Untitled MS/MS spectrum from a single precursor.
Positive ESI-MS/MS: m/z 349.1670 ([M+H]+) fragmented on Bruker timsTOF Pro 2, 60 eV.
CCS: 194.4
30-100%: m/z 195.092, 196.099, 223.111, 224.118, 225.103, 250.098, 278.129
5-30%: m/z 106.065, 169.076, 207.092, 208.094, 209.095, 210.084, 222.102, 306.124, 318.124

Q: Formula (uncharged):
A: C20H20N4O2
Q: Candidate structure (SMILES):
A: CN1CC(C(=O)Nc2ccc(-c3nc4ccccc4n3C)cc2)CC1=O
